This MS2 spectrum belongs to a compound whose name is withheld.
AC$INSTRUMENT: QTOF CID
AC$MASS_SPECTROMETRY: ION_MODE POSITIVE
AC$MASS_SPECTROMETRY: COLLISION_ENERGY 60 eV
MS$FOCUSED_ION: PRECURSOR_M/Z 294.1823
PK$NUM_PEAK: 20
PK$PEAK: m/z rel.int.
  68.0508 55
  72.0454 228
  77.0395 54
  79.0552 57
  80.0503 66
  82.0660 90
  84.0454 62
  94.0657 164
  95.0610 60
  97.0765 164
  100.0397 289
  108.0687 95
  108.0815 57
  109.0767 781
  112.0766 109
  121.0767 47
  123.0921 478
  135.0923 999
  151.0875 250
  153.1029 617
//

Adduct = [M+H]+
Formula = C15H23N3O3
Name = 3-{2-[(3,5-dimethyl-1H-pyrazol-1-yl)methyl]morpholin-4-yl}-5-methyloxolan-2-one
Smiles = Cc1cc(C)n(CC2CN(C3CC(C)OC3=O)CCO2)n1
